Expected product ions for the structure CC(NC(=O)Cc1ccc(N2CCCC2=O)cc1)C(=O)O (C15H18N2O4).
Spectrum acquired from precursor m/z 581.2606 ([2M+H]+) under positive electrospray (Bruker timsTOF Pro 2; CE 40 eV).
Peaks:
90.055 (23, C3H8NO2+), 174.092 (546, C11H12NO+), 202.087 (999, C12H12NO2+), 220.097 (61, C12H14NO3+), 245.129 (245, C14H17N2O2+), 273.125 (114, C15H17N2O3+), 291.135 (507, C15H19N2O4+)
